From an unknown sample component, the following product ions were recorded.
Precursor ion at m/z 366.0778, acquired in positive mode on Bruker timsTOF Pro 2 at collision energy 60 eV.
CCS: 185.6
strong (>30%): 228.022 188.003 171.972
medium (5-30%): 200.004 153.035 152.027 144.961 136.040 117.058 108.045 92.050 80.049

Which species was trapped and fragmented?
[M+H]+
Which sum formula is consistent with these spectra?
C17H17Cl2N3O2
Inferred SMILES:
Clc1ccc(N2CCN(Cc3ncccc3C(=O)O)CC2)c(Cl)c1
